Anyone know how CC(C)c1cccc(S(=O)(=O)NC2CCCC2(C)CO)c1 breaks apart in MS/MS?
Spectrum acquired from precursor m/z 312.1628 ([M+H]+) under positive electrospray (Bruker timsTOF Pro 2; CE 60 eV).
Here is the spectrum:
mass/charge: 91.0550, 95.0865, 77.0396, 117.0708, 103.0552, 104.0626, 93.0709, 79.0550, 119.0861, 115.0550, 80.0629
Rel. Int.: 100, 26, 20, 14, 11, 11, 11, 7, 7, 7, 2
Ion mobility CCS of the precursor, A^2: 174.2
